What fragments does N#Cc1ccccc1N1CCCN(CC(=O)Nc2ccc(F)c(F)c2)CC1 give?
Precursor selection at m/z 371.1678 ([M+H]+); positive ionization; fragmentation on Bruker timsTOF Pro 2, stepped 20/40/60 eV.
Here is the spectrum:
{"peakList": [[82.065,6,"C5H8N+"],[84.081,6,"C5H10N+"],[129.045,14,"C8H5N2+"],[131.061,10],[142.047,11,"C7H6F2N+"],[145.077,9],[154.065,7,"C11H8N+"],[159.092,8,"C10H11N2+"],[169.077,5],[171.091,16,"C11H11N2+"],[183.092,4,"C12H11N2+"],[186.103,6,"C11H12N3+"],[214.134,71,"C13H16N3+"],[371.169,100,"C20H21F2N4O+"]]}
CCS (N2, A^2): 188.2
